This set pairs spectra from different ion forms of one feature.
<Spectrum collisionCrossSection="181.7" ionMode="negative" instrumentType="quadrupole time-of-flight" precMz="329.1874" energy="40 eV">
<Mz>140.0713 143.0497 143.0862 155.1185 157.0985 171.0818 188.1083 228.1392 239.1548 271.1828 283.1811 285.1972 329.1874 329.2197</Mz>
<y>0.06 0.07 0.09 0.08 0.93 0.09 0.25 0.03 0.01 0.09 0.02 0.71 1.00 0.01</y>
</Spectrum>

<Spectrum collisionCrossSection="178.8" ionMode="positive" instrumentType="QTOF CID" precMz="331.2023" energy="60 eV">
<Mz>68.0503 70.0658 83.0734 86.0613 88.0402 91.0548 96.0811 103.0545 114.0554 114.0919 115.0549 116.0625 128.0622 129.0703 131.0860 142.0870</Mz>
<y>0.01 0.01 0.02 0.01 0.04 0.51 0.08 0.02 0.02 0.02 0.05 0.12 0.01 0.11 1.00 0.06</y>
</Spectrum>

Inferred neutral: 330.1947 from 329.1874 as [M-H]-, 330.1950 from 331.2023 as [M+H]+
Which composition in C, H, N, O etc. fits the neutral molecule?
C19H26N2O3
Main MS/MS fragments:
from the [M-H]- precursor, 285.1972 C18H25N2O-; 271.1828 C17H23N2O-; 188.1083 C12H14NO-; 171.0818 C12H11O-; 157.0985 C7H13N2O2-
Resolved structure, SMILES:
O=C(O)CN1CCC(NC(=O)CC2CCCc3ccccc32)CC1
Identity:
2-{4-[2-(1,2,3,4-tetrahydronaphthalen-1-yl)acetamido]piperidin-1-yl}acetic acid
